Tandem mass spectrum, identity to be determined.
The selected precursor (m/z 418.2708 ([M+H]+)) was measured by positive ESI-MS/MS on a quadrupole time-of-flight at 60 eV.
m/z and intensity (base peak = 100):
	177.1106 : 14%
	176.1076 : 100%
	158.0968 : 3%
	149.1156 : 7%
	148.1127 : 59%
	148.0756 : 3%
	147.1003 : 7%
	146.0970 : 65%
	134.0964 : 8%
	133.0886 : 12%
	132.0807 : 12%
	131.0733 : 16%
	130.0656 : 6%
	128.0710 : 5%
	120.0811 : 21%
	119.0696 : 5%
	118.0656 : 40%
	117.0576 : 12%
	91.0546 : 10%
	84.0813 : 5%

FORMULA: C23H35N3O4
SMILES: C1CCN(C(=O)OC(C)(C)C)CC1C(=O)N(C)Cc1ccccc1N1CCOCC1
